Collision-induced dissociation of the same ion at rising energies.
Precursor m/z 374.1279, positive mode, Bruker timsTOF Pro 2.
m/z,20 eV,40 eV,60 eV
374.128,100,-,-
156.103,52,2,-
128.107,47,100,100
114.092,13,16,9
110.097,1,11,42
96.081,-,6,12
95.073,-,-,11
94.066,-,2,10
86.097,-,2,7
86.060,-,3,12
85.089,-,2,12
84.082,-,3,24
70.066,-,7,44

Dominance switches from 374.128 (C19H21ClN3O3+) to 128.107 (C7H14NO+) across the collision energy range.
Name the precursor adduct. [M+H]+. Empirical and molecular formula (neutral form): C19H20ClN3O3. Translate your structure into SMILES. Cc1cc(Cl)c2c(c1)c(=O)c(C#N)cn2CC(=O)N1CC(C)OC(C)C1.
